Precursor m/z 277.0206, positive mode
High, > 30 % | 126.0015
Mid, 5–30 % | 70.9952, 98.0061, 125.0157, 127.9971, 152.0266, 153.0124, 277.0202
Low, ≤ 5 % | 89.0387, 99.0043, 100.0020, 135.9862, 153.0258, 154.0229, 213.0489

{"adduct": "[M+H]+", "neutral_mass": "276.0124", "candidate_formulas": "C18H6ClF (-3.2 ppm), C13H9ClN2OS (+3.3 ppm), C6H3F3N8S (-7.3 ppm); 52 CHNOPSFCl formulas within 10 ppm", "formula": "C13H9ClN2OS", "fragments": "153.0124 C6H5N2OS+, 125.0157 C7H6Cl+, 89.0387 C7H5+", "groups": "benzene ring, thiophene, pyrimidine, aryl chloride", "smiles": "c1(Oc2ccc(Cl)c(C)c2)ncnc2ccsc12", "instrument": "Bruker timsTOF Pro 2", "collision_energy": "40 eV", "ccs": "162.4"}
